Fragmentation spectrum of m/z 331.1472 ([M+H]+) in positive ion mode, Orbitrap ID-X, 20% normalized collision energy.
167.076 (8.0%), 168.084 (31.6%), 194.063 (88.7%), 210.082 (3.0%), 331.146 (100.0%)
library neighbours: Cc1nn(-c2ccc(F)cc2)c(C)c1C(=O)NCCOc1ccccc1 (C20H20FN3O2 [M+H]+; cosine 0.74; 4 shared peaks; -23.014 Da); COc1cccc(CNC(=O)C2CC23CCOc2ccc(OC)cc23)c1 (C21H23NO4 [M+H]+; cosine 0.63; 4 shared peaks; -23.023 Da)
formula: C18H22N2O2S
smiles: CCN1CCCc2cc(C(=O)NCc3cccc(OC)c3)sc21
name: 7-ETHYL-N-[(3-METHOXYPHENYL)METHYL]-4H,5H,6H,7H-THIENO[2,3-B]PYRIDINE-2-CARBOXAMIDE
